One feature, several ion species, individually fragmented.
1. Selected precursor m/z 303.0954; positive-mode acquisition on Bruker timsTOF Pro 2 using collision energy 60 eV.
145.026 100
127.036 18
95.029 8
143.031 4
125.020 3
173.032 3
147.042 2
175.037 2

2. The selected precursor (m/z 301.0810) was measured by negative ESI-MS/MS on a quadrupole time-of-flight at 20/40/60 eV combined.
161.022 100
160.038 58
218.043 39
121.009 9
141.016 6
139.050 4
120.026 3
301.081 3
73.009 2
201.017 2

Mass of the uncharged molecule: 302.0881 from 303.0954 as [M+H]+, 302.0883 from 301.0810 as [M-H]-.
Chemical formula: C13H13F3N2O3
Annotate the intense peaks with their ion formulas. from the [M+H]+ precursor, 145.026 C7H4F3+; 143.031 C7H5F2O+; 127.036 C7H5F2+; 125.020 C7H3F2+
Structure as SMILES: O=C(COc1cccc(C(F)(F)F)c1)NC(=O)NC1CC1
